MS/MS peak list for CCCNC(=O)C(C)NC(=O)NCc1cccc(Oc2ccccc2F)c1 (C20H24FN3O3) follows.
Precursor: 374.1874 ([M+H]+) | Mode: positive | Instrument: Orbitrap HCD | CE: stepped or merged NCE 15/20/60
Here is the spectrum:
STRONG, > 30 %: [131.1175 [C6H15N2O+] 44.0493 [C2H6N+]]
MEDIUM, 5–30 %: [315.1141 [C17H16FN2O3+] 60.0805 [C3H10N+]]
